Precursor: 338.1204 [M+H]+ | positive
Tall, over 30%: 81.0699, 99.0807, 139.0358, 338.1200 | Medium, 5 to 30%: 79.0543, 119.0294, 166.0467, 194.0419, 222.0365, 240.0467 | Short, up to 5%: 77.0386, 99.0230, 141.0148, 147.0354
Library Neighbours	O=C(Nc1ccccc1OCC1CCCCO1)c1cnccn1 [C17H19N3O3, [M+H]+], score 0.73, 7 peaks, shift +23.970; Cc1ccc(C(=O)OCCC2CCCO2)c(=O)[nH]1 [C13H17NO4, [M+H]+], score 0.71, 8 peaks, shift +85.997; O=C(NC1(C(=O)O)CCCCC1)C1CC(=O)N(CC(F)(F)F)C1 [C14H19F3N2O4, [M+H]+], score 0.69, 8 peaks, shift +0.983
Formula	C17H17F2NO4
Diagnostic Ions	77.0386 = phenyl
Rdbe	9
Groups	ester, benzene ring, aryl fluoride
Smiles	O=C(Cc1coc(-c2ccc(F)c(F)c2)n1)OCC1CCCCO1
Instrument	Bruker timsTOF Pro 2
Collision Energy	stepped 20/40/60 eV
Ccs	169.5
